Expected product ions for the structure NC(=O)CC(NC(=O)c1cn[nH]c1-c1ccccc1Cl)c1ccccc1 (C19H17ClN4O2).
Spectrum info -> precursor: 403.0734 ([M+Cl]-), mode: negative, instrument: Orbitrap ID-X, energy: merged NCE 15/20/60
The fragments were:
• 41.9981 10
• 58.0296 4
• 135.0309 4
• 177.0219 19
• 184.0509 12
• 331.1193 4
• 367.0967 100
